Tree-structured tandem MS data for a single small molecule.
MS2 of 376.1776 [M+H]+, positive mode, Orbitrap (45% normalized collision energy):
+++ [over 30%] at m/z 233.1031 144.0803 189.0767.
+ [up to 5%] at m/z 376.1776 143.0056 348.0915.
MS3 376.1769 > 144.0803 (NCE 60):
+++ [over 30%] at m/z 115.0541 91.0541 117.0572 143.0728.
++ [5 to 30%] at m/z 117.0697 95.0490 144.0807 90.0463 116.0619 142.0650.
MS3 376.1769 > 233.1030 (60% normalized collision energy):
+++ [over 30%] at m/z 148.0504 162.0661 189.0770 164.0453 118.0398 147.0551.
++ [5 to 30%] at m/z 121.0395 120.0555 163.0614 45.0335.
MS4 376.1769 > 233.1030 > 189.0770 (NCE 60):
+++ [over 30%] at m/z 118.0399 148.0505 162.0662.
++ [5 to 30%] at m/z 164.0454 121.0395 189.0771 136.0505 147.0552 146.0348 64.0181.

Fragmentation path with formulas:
C21H22N5O2+ -(C11H12N4O2)-> C10H10N+
C21H22N5O2+ -(C10H9N)-> C11H13N4O2+ -(C2H4O)-> C9H9N4O+
Formula: C21H21N5O2
Smiles: O=c1c2cnc(N3CCOCC3)nc2ccn1CCc1c[nH]c2ccccc12
